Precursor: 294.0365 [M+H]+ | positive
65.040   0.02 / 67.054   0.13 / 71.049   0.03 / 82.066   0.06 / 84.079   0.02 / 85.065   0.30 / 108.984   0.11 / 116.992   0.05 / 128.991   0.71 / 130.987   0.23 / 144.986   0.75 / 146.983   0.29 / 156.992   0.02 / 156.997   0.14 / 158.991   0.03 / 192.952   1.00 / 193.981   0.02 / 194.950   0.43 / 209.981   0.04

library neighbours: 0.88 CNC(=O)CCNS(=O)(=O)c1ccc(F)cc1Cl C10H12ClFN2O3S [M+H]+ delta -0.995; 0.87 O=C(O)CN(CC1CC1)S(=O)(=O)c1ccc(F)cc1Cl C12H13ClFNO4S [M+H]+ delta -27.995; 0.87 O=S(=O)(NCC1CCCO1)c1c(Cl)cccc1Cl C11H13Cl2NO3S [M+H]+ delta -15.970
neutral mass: 293.0289
candidate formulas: C11H13ClFNO3S (+1.2 ppm), C11H7N3O7 (+2.8 ppm), C9H10ClF2N5S (-7.3 ppm), C15H4F5N (+9.7 ppm); 60 CHNOPSFCl formulas within 10 ppm
formula: C11H13ClFNO3S
groups: sulfonamide; benzene ring; aryl fluoride; aryl chloride
smiles: O=S(=O)(NCC1CCCO1)c1ccc(Cl)cc1F
instrument: Bruker timsTOF Pro 2
collision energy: 40 eV
ccs: 156.1
